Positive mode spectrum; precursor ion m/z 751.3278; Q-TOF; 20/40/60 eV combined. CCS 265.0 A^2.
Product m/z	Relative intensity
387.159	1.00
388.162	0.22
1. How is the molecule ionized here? [2M+Na]+
2. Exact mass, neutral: 364.1699
3. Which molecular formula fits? C21H21FN4O
4. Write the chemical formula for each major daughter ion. 387.159 C21H21FN4NaO+
